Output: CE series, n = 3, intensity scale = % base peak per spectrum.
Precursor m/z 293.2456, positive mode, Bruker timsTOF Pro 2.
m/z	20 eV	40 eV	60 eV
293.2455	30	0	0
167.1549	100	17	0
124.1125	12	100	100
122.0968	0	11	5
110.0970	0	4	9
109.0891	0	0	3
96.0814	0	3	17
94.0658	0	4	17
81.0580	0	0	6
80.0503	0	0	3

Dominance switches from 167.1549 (C10H19N2+) to 124.1125 (C8H14N+) across the collision energy range.
adduct: [M+H]+
fragments: 167.1549 C10H19N2+, 124.1125 C8H14N+, 122.0968 C8H12N+, 96.0814 C6H10N+, 94.0658 C6H8N+
formula: C15H28N6
smiles: CCCCn1nnnc1CN1CCC2(CCCN(C)C2)C1
